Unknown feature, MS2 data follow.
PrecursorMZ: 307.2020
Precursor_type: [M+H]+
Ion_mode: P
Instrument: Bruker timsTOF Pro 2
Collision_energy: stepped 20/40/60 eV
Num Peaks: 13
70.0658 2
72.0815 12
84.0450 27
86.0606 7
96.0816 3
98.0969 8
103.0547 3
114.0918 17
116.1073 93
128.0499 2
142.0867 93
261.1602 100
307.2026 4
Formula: C17H26N2O3
Smiles: N(CC(OCC)c1ccccc1)C(=O)N1CCCOC(C)C1
Name: N-(2-ethoxy-2-phenylethyl)-2-methyl-1,4-oxazepane-4-carboxamide
